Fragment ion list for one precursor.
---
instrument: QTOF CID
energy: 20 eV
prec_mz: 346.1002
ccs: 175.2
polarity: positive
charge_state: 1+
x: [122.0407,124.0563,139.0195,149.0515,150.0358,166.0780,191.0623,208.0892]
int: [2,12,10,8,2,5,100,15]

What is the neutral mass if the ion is [M+H]+? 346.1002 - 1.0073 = 345.0929 Da.
Taking C17H13F2N3O3 from the 85 candidates at 10 ppm (+1.2 ppm error, RDBE 12).
With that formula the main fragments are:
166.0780 C8H9FN3+, loss of C9H5FO3
149.0515 C8H6FN2+, loss of C9H8FNO3
139.0195 C7H4FO2+, loss of C10H10FN3O
Observed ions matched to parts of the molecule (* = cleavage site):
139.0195 *C(=O)c1cc(F)ccc1O
The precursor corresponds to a C17H13F2N3O3 species with structure Cc1nc(C(NC(=O)c2cc(F)ccc2O)c2ccccc2F)no1.
